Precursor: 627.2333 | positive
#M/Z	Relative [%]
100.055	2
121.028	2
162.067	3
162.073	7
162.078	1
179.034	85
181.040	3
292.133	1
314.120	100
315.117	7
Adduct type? [2M+H]+. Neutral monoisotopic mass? 313.1126. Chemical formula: C15H17F2NO4. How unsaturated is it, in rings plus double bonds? 7. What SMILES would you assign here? c1cc(C(=O)N2CCC(C(F)F)CC2)ccc1OCC(=O)O. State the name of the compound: 2-{4-[4-(difluoromethyl)piperidine-1-carbonyl]phenoxy}acetic acid. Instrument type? Bruker timsTOF Pro 2. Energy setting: 60 eV. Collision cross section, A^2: 229.3.
